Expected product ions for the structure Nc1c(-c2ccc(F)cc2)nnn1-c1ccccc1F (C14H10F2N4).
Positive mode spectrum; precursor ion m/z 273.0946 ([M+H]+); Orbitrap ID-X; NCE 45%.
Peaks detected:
ions = [
    (97.0445, 75, "C6H6F+"),
    (107.0289, 22),
    (122.0398, 66),
    (124.0555, 90),
    (135.0477, 25),
    (137.0507, 100),
    (149.0507, 55),
    (150.0585, 28),
    (198.0711, 61),
    (201.0509, 30),
    (218.0777, 18),
    (224.0745, 27),
    (225.0821, 18),
    (229.0701, 82),
    (244.0805, 29),
    (273.0945, 19, "C14H11F2N4+")
]
